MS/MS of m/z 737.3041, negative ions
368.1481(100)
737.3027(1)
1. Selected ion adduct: [2M-H]-
2. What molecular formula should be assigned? C19H22F3NO3
3. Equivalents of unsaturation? 8
4. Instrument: Bruker timsTOF Pro 2
5. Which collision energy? 20 eV
6. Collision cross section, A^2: 257.6
